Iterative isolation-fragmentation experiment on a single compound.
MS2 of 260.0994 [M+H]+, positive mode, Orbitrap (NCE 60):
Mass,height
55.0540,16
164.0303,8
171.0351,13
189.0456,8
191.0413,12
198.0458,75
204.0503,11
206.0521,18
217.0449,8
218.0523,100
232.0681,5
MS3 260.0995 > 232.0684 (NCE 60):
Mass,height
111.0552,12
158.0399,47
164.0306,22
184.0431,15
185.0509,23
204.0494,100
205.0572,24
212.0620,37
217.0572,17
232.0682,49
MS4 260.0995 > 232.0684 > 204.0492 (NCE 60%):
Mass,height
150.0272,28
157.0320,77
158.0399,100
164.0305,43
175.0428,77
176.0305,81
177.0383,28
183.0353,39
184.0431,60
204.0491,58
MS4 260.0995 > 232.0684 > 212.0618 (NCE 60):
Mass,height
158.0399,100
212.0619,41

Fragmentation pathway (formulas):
C14H12F2N3+ -(C2H4)-> C12H8F2N3+ -(CH2N)-> C11H6F2N2+
C14H12F2N3+ -(C2H4)-> C12H8F2N3+ -(FH)-> C12H7FN3+
What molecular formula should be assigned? C14H11F2N3
Record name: 6,8-difluoro-4-(pyrrolidin-1-yl)quinoline-3-carbonitrile
Annotation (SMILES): N#Cc1cnc2c(F)cc(F)cc2c1N1CCCC1
